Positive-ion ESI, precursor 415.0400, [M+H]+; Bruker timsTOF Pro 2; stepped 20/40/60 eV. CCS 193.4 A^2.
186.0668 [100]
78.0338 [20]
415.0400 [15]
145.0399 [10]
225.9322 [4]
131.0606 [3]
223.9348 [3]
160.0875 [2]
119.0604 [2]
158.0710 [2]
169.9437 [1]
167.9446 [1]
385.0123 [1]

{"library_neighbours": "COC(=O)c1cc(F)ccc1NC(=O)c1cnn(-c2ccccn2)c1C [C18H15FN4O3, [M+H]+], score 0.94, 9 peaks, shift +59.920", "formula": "C18H15BrN4O3", "fragments": "186.0668 C10H8N3O+, 78.0338 C5H4N+", "groups": "ester; amide; methoxy; benzene ring; pyridine; pyrazole; aryl bromide", "smiles": "COC(=O)c1cc(Br)ccc1NC(=O)c1cnn(-c2ccccn2)c1C", "name": "methyl 5-bromo-2-[5-methyl-1-(pyridin-2-yl)-1H-pyrazole-4-amido]benzoate"}
